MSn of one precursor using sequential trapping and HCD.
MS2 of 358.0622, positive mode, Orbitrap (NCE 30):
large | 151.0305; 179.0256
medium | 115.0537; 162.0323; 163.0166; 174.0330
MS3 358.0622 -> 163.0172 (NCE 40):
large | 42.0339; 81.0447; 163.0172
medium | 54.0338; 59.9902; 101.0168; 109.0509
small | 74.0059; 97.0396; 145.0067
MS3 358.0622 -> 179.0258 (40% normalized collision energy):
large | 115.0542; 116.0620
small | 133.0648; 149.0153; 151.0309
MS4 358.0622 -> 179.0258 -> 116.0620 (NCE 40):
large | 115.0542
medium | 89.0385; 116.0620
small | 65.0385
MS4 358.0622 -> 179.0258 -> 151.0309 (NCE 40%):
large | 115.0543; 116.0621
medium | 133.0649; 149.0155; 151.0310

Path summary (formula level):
C14H17ClN3O4S+ -(C4H9N3O3S)-> C10H8ClO+ -(CClO)-> C9H8+
C14H17ClN3O4S+ -(C4H9N3O3S)-> C10H8ClO+ -(CO)-> C9H8Cl+
1. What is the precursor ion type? [M+H]+
2. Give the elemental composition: C14H16ClN3O4S
3. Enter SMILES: Cn1cnc(S(=O)(=O)NCC(Cc2ccccc2Cl)C(=O)O)c1
